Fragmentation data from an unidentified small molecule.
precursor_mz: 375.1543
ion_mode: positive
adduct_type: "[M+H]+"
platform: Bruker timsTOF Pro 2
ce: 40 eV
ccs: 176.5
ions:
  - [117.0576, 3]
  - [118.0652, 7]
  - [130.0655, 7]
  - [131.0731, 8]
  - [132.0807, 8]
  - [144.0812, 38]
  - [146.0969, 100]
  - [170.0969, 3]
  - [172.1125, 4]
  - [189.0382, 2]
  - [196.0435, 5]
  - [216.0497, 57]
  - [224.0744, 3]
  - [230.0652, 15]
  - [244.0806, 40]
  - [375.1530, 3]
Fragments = 244.0806 C9H9F3N5+; 216.0497 C7H5F3N5+; 146.0969 C10H12N+
Formula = C18H17F3N6
Smiles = FC(F)(F)c1nc(N2CCCN3c4ccccc4CC3C2)c2nc[nH]c2n1
